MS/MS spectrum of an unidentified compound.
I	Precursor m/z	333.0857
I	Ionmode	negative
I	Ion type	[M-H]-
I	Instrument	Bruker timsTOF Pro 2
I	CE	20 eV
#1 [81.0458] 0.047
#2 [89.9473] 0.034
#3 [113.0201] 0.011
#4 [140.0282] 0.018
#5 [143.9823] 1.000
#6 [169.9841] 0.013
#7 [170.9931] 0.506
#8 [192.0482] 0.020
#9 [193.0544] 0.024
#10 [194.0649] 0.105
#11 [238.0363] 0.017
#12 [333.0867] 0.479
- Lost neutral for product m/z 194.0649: C5H5N3S
- Give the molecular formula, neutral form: C15H18N4OS2
- Key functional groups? amide, aniline nitrogen, thioether, benzene ring
- Name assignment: 2-{[5-(cyclopropylamino)-1,3,4-thiadiazol-2-yl]sulfanyl}-N-(1-phenylethyl)acetamide
- Please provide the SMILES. CC(NC(=O)CSc1nnc(NC2CC2)s1)c1ccccc1
